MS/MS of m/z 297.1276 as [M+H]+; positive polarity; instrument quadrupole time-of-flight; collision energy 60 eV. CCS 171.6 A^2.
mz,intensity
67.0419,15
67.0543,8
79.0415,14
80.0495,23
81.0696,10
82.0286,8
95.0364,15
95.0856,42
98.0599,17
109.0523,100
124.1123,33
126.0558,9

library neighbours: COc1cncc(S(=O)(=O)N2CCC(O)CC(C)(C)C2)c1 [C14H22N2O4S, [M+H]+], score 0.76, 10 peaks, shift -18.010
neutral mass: 296.1195
formula: C14H20N2O3S
smiles: COc1cncc(S(=O)(=O)N2CC3CCCCC3C2)c1
